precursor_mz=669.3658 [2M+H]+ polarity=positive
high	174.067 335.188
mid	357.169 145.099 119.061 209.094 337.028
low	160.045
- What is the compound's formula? C20H22N4O
- SMILES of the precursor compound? Cn1ncc(C(=O)NCC2(Cc3ccccc3)CC2)c1-n1cccc1
- Instrument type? Bruker timsTOF Pro 2
- Energy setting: stepped 20/40/60 eV
- CCS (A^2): 248.5
